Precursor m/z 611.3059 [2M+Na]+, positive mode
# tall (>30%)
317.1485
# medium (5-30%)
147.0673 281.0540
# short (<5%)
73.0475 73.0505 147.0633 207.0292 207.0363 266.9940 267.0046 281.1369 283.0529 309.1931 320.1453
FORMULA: C15H22N2O4
SMILES: CCC(C)(O)CNC(=O)C1CC(=O)N(Cc2ccco2)C1
NAME: 1-[(furan-2-yl)methyl]-N-(2-hydroxy-2-methylbutyl)-5-oxopyrrolidine-3-carboxamide
INSTRUMENT: Bruker timsTOF Pro 2
COLLISION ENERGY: 60 eV
CCS: 233.5
